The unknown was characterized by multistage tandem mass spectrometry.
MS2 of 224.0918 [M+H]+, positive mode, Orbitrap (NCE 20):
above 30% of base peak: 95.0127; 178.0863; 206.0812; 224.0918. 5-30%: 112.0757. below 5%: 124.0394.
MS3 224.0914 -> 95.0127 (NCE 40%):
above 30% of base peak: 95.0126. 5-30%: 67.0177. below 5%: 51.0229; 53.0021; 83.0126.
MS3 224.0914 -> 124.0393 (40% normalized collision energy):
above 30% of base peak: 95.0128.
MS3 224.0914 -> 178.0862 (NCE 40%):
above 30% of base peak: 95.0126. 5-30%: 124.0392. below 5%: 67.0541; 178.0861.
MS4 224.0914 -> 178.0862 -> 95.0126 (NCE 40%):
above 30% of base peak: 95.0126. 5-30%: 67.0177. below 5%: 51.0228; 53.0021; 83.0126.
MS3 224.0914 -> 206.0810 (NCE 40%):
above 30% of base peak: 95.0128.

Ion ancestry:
C11H14NO4+ -(C6H11NO2)-> C5H3O2+
C11H14NO4+ -(C5H8O2)-> C6H6NO2+
C11H14NO4+ -(CH2O2)-> C10H12NO2+ -(C5H9N)-> C5H3O2+
C11H14NO4+ -(H2O)-> C11H12NO3+
Question: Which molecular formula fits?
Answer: C11H13NO4
Question: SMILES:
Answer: C1CN(C(=O)c2ccco2)CCC1C(=O)O
